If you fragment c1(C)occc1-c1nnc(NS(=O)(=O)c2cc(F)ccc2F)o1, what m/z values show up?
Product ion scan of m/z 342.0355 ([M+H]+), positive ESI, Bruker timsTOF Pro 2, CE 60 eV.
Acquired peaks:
Mass & intensity & ion \\
67.041 & 135 &  \\
79.029 & 41 &  \\
81.032 & 66 & C5H5O+ \\
93.045 & 212 & C5H5N2+ \\
95.025 & 112 &  \\
95.038 & 63 &  \\
96.044 & 214 &  \\
101.019 & 113 &  \\
106.029 & 141 &  \\
107.036 & 157 &  \\
108.045 & 167 &  \\
109.029 & 999 &  \\
113.020 & 684 & C6H3F2+ \\
121.040 & 466 & C6H5N2O+ \\
122.035 & 43 & C5H4N3O+ \\
122.048 & 223 & C6H6N2O+ \\
124.040 & 417 &  \\
136.050 & 254 & C6H6N3O+ \\
164.049 & 55 &  \\
165.050 & 82 &  \\
